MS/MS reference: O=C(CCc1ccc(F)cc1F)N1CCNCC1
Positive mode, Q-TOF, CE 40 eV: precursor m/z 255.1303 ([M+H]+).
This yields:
141.0517 84
127.0359 100
121.0452 35
107.0299 2
101.0387 27
87.0920 72
85.0761 3
75.0234 3
